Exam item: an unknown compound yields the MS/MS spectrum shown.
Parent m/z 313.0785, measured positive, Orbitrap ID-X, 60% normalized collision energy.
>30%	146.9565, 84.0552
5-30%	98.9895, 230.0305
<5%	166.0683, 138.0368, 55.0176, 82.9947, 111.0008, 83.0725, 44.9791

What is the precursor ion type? [M+H]+. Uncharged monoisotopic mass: 312.0715. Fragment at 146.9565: C4H3O2S2+. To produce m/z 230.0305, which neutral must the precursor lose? C3H5N3. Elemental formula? C12H16N4O2S2. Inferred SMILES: Cn1cnnc1C1CCCCN1S(=O)(=O)c1cccs1. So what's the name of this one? 2-(4-METHYL-4H-1,2,4-TRIAZOL-3-YL)-1-(THIOPHENE-2-SULFONYL)PIPERIDINE.
